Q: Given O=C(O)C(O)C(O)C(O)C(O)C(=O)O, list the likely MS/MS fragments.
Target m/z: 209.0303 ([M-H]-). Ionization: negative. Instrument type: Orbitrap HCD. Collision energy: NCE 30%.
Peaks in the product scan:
MZ  Int.
57.0340  16
59.0133  16
71.0133  16
75.0082  3
85.0289  100
89.0238  10
103.0034  3
129.0186  4
133.0137  13
191.0188  5
209.0294  12
